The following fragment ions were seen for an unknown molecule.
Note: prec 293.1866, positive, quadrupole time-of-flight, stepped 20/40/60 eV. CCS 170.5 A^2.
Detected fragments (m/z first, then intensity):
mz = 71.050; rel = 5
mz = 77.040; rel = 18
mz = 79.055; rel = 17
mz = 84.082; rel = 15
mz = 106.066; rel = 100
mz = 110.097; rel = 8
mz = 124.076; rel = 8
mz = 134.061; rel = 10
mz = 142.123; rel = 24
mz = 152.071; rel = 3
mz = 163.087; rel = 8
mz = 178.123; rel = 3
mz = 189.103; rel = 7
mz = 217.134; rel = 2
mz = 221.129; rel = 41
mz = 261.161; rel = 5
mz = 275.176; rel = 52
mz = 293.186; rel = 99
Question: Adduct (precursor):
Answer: [M+H]+
Question: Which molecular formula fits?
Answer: C16H24N2O3
Question: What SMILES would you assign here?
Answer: CCc1ccnc(C(=O)N2CC(COC)OC(C)(C)C2)c1
